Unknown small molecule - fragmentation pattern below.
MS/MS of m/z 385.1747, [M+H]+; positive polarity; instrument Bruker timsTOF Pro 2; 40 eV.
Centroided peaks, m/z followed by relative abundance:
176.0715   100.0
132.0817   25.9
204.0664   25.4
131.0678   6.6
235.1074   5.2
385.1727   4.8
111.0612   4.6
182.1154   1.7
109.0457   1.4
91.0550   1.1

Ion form [M+H]+; neutral M computed as 385.1747 - 1.0073 = 384.1674.
We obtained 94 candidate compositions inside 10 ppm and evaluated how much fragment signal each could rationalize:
C14H21FN8O4 +1.2 ppm, 100%
C11H22F2N8O5 -1.8 ppm, 100%
C19H23F3N2O3 +3.5 ppm, 100%
C17H25F5N2S +4.1 ppm, 100%
Equally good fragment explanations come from C19H23F3N2O3 and C14H21FN8O4. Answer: C19H23F3N2O3, with +3.5 ppm error and RDBE 8.
Annotated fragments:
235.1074 C12H15N2O3+, loss of C7H9F3
204.0664 C11H10NO3+, loss of C8H14F3N
131.0678 C7H9F2+, loss of C12H15FN2O3
Putative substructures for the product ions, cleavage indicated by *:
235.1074 *N(C)C(=O)Cc1ccc(N2CCOC2=O)cc1
204.0664 *C(=O)Cc1ccc(N2CCOC2=O)cc1
ID: c1cc(N2CCOC2=O)ccc1CC(=O)N(C)C1CCC(C(F)(F)F)CC1  FORMULA: C19H23F3N2O3
